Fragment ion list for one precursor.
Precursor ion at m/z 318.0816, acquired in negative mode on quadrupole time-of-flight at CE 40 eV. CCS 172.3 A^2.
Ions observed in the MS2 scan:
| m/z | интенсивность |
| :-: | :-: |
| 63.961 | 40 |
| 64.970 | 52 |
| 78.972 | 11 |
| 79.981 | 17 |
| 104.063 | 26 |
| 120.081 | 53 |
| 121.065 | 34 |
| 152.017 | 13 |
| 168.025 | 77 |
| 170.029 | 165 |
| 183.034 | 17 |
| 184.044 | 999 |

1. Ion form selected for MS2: [M-H]-
2. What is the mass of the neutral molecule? 319.0878
3. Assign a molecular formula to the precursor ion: C16H16NO4S-
4. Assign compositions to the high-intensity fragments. 184.044 C8H10NO2S-, 170.029 C7H8NO2S-, 168.025 C8H8O2S-, 64.970 HO2S-, 63.961 O2S-
5. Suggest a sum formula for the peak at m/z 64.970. HO2S-
6. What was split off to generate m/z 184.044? C8H6O2
7. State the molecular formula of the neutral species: C16H17NO4S
8. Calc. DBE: 9
9. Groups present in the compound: carboxylic acid; sulfonamide; benzene ring
10. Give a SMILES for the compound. Cc1ccc(C)c(S(=O)(=O)NCc2ccc(C(=O)O)cc2)c1
